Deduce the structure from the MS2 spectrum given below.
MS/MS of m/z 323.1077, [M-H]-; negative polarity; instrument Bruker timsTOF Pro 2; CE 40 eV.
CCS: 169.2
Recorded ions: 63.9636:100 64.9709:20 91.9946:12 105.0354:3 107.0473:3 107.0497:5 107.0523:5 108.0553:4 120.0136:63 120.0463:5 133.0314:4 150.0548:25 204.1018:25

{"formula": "C15H20N2O4S", "smiles": "O=C(c1cccc(CO)c1)N1CCC(S(=O)(=O)NC2CC2)C1"}
